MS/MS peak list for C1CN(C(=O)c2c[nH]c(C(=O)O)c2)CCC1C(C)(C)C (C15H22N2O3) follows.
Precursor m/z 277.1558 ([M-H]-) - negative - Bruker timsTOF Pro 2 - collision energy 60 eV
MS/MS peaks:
175.087: 100%
233.167: 54%
93.021: 53%
121.040: 50%
217.135: 39%
133.040: 28%
94.029: 21%
118.067: 11%
177.101: 9%
66.034: 8%
134.048: 5%
92.013: 5%
135.057: 3%
116.050: 3%
91.029: 2%
